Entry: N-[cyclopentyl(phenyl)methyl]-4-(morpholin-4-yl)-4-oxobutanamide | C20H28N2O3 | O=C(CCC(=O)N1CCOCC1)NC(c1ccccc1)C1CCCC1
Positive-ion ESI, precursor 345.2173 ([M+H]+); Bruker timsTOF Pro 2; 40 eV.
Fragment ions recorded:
SMALL [0-5%]:
88.076; 114.055
MEDIUM [5-30%]:
81.070; 100.040; 117.070; 142.087; 159.117
LARGE [30-100%]:
91.054; 170.082
Collision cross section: 192.8
